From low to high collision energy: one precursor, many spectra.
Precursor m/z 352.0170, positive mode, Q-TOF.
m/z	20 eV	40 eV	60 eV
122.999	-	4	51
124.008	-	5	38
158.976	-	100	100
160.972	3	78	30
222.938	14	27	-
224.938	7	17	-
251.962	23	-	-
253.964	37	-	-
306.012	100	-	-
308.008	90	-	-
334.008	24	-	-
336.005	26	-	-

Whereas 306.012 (C12H14Cl2NO2S+) is the most intense fragment under gentle conditions, 158.976 (C7H5Cl2+) prevails under harsh ones.
Which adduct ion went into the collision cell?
[M+H]+
Assign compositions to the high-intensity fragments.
334.008 C13H14Cl2NO3S+; 306.012 C12H14Cl2NO2S+; 222.938 C7H5Cl2O2S+; 158.976 C7H5Cl2+; 122.999 C7H4Cl+
Identify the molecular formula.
C13H15Cl2NO4S
Please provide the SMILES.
Cc1cc(Cl)c(Cl)cc1S(=O)(=O)N1CCC(C(=O)O)CC1
